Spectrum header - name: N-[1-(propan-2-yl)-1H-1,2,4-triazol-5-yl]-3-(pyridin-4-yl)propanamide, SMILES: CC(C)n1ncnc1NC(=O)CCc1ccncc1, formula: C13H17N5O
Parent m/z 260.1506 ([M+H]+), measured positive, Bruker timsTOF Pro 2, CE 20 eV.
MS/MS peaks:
Ion at 85.051, int. 11 <C2H5N4+> | Ion at 106.066, int. 12 <C7H8N+> | Ion at 127.098, int. 44 <C5H11N4+> | Ion at 134.060, int. 100 <C8H8NO+> | Ion at 218.104, int. 65 <C10H12N5O+> | Ion at 260.151, int. 58 <C13H18N5O+>
Collision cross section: 164.4
